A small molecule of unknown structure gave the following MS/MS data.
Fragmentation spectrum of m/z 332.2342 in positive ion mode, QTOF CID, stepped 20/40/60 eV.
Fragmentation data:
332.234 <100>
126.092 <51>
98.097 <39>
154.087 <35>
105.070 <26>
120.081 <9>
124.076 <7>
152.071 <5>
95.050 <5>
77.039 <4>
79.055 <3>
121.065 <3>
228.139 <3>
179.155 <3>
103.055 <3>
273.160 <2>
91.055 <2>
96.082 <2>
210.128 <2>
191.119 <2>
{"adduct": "[M+H]+", "neutral_mass": "331.2260", "fragments": "154.087 C8H12NO2+; 152.071 C8H10NO2+; 126.092 C7H12NO+; 124.076 C7H10NO+; 120.081 C8H10N+; 105.070 C8H9+; 98.097 C6H12N+; 95.050 C6H7O+", "formula": "C19H29N3O2", "rdbe": "7", "smiles": "CCN(C)Cc1cccc(CNC(=O)CN2CCCCCC2=O)c1", "name": "N-[(3-{[ethyl(methyl)amino]methyl}phenyl)methyl]-2-(2-oxoazepan-1-yl)acetamide"}
